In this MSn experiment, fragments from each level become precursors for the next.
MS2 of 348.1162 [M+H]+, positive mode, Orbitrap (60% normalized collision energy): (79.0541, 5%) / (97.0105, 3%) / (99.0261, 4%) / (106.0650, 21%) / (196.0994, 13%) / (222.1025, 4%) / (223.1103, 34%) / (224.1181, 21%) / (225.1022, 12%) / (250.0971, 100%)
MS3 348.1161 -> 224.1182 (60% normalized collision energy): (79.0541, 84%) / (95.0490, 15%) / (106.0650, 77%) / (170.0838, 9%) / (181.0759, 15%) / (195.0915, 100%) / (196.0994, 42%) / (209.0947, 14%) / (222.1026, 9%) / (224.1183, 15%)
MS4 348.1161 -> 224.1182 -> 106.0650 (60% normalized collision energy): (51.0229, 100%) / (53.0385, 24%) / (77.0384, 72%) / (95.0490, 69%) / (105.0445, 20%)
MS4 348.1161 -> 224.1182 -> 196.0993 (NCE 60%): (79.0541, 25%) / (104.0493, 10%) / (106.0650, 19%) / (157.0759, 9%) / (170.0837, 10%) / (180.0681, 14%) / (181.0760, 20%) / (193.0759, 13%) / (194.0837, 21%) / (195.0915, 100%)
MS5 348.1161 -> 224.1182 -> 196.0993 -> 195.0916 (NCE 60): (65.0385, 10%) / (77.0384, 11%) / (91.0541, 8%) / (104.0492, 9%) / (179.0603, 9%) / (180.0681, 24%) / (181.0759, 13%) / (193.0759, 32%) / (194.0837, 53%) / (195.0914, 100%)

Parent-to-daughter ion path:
C20H18N3OS+ -(C6H4OS)-> C14H14N3+ -(C7H6N2)-> C7H8N+
C20H18N3OS+ -(C6H4OS)-> C14H14N3+ -(CH2N)-> C13H12N2+ -(H)-> C13H11N2+
1. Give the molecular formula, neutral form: C20H17N3OS
2. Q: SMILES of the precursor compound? Cc1ccc2nc(-c3ccc(NC(=O)Cc4cccs4)cc3)[nH]c2c1
